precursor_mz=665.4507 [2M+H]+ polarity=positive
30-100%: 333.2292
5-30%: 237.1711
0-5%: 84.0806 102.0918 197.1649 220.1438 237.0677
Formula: C18H28N4O2
Fragments: 333.2292 C18H29N4O2+, 237.1711 C12H21N4O+, 197.1649 C11H21N2O+
Smiles: Cc1n[nH]c(C)c1CC(=O)N1CCCC(NC(=O)C2CCCC2)C1
Instrument: Bruker timsTOF Pro 2
Collision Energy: 40 eV
Ccs: 265.4
